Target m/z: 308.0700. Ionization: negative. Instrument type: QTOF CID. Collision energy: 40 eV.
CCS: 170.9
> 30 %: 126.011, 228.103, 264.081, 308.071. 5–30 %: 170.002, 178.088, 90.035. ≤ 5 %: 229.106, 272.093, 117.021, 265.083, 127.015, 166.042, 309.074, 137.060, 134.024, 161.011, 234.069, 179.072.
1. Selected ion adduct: [M-H]-
2. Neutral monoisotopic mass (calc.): 309.0768
3. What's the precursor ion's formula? C15H15ClNO4-
4. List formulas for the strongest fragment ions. 264.081 C14H15ClNO2-, 228.103 C14H14NO2-, 170.002 C7H5ClNO2-, 126.011 C6H5ClN-, 90.035 C6H4N-
5. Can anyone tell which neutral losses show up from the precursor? CO2 (carbon dioxide) to 264.081
6. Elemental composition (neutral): C15H16ClNO4
7. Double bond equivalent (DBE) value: 8
8. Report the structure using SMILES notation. C1CC2(C(=O)Nc3ccc(C(=O)O)c(Cl)c3)CCCC2O1
9. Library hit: rac-4-[(3aR,6aS)-hexahydro-2H-cyclopenta[b]furan-3a-amido]-2-chlorobenzoic acid
